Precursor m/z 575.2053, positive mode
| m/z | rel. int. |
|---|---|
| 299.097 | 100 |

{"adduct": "[2M+Na]+", "formula": "C15H14F2N2O", "rdbe": "9", "instrument": "Bruker timsTOF Pro 2", "collision_energy": "20/40/60 eV combined", "ccs": "282.3"}
